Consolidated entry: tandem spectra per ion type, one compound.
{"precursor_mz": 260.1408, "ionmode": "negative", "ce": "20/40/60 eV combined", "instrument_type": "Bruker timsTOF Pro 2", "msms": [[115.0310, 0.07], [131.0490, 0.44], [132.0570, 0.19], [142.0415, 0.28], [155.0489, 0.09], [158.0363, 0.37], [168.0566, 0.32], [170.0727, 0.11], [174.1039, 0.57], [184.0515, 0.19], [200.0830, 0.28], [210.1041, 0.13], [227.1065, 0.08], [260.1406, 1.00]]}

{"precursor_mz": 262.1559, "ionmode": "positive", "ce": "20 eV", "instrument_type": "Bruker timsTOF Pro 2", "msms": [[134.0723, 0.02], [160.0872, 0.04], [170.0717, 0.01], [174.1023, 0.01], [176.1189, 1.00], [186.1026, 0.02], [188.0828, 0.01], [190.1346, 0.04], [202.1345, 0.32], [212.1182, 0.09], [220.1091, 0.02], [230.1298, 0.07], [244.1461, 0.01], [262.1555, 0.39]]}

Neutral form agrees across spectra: 261.1481 from 260.1408 as [M-H]-, 261.1486 from 262.1559 as [M+H]+.
FORMULA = C14H19N3O2
FRAGMENTS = from the [M+H]+ precursor, 230.1298 C13H16N3O+, 212.1182 C13H14N3+, 202.1345 C12H16N3+, 190.1346 C11H16N3+, 176.1189 C10H14N3+
SMILES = CCCNc1ccc(C#N)cc1NC(=O)C(C)OC
NAME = N-[5-cyano-2-(propylamino)phenyl]-2-methoxypropanamide
